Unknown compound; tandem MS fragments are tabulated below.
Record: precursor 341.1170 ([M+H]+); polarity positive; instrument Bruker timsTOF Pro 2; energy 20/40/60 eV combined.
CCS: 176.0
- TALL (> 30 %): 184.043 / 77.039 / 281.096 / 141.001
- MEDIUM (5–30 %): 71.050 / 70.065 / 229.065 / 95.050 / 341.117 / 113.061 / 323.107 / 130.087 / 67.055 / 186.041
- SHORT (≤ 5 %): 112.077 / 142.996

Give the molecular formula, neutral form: C15H20N2O5S. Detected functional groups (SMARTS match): carboxylic acid; amide; sulfonamide; benzene ring. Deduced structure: CC(NS(=O)(=O)c1ccccc1)C(=O)NC(CC(=O)O)C1CC1. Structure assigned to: 3-(2-benzenesulfonamidopropanamido)-3-cyclopropylpropanoic acid.
